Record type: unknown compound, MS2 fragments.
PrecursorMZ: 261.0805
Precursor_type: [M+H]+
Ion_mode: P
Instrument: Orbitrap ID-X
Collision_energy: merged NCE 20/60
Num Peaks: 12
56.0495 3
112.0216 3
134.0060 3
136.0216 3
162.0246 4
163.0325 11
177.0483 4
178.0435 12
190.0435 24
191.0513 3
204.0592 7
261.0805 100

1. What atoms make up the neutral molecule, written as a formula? C12H12N4OS
2. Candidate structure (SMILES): O=C1CN(c2cc(-c3cccs3)ncn2)CCN1
